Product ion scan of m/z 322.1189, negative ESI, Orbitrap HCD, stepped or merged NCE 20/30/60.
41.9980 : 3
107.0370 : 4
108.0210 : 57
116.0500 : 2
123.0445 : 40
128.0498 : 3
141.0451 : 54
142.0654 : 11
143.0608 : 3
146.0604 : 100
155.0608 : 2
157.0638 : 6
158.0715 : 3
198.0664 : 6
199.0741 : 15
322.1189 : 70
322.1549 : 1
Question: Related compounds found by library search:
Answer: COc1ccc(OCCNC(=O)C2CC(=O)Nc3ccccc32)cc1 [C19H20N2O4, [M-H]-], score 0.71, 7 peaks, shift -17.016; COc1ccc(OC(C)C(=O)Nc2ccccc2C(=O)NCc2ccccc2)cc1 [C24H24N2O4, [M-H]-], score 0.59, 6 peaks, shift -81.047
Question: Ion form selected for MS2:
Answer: [M-H]-
Question: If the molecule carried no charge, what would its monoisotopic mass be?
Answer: 323.1270
Question: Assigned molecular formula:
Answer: C18H17N3O3
Question: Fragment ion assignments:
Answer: 199.0741 C11H9N3O-, 198.0664 C11H8N3O-, 157.0638 C9H7N3-, 141.0451 C9H5N2-, 123.0445 C7H7O2-
Question: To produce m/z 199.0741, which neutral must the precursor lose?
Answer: C7H7O2
Question: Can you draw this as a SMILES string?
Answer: COc1ccccc1OCC(=O)NN=Cc1c[nH]c2ccccc12
